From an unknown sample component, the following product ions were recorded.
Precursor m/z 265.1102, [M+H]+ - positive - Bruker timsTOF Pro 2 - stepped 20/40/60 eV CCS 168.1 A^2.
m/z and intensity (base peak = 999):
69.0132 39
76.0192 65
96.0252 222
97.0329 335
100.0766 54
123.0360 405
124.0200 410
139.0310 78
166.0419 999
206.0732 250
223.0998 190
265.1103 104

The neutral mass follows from [M+H]+ as 265.1102 - 1.0073 = 264.1029 Da.
Formula: C12H13FN4O2, +2.5 ppm, RDBE 8 (one of 20 candidates at 10 ppm).
My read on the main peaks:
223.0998 C10H12FN4O+, loss of ketene (C2H2O)
206.0732 C10H9FN3O+, loss of C2H5NO
166.0419 C7H5FN3O+, loss of C5H9NO
100.0766 C5H10NO+, loss of C7H4FN3O
97.0329 C5H4FN+, loss of C7H10N3O2
96.0252 C5H3FN+, loss of C7H11N3O2
Likely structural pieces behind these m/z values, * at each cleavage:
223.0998 *NC(C)(C)c1noc(-c2ccncc2F)n1
206.0732 *C(C)(C)c1noc(-c2ccncc2F)n1
166.0419 *c1noc(-c2ccncc2F)n1
100.0766 *C(C)(C)NC(C)=O
Note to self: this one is CC(=O)NC(C)(C)c1noc(-c2ccncc2F)n1, C12H13FN4O2.
